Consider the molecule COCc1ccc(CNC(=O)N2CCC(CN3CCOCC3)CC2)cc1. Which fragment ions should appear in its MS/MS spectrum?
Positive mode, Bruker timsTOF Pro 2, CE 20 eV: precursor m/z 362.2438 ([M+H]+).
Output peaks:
weak [<5%]	120.082 [C8H10N+], 185.165 [C10H21N2O+], 226.155 [C11H20N3O2+], 319.238, 330.219 [C19H28N3O2+]
medium [5-30%]	98.097 [C6H12N+], 211.144 [C11H19N2O2+], 232.170, 275.176 [C16H23N2O2+]
strong [>30%]	135.081 [C9H11O+], 362.245 [C20H32N3O3+]
